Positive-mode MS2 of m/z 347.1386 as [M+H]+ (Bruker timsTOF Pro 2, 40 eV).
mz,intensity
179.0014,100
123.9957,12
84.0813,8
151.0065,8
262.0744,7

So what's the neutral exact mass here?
346.1309
Which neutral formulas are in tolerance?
C16H19ClN6O (+1.3 ppm), C16H27ClN2S2 (+2.6 ppm), C14H23N2O6P (+5.6 ppm), C13H19FN4O6 (+7.1 ppm); 78 CHNOPSFCl formulas within 10 ppm
State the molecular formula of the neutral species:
C16H19ClN6O
What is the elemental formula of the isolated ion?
C16H20ClN6O+
Which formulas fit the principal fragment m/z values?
84.0813 C5H10N+
Present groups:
amide; secondary amine; benzene ring; pyrrolidine; aryl chloride
SMILES:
C1CC1N(CC1CCCN1)C(=O)c1ccc(-n2cnnn2)cc1Cl
